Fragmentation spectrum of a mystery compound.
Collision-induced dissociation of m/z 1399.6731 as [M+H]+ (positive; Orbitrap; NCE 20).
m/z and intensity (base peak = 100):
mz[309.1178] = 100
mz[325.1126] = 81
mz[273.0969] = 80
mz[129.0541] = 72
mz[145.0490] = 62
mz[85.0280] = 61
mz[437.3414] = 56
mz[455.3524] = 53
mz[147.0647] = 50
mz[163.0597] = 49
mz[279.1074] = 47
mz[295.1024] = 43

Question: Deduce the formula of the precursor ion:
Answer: C65H107O32+
Question: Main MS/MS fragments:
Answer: 325.1126 C12H21O10+, 309.1178 C12H21O9+, 279.1074 C11H19O8+, 163.0597 C6H11O5+, 147.0647 C6H11O4+, 145.0490 C6H9O4+, 129.0541 C6H9O3+, 85.0280 C4H5O2+
Question: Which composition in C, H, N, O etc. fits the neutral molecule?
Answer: C65H106O32
Question: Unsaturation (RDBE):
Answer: 13
Question: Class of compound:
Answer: Prenol lipids
Question: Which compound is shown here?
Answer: Macranthoidin B
Question: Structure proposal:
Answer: CC1OC(OC2C(OC3CCC4(C)C(CCC5(C)C4CC=C4C6CC(C)(C)CCC6(C(=O)OC6OC(COC7OC(CO)C(O)C(O)C7O)C(O)C(O)C6O)CCC45C)C3(C)CO)OCC(O)C2O)C(O)C(OC2OC(CO)C(OC3OC(CO)C(O)C(O)C3O)C(O)C2O)C1O
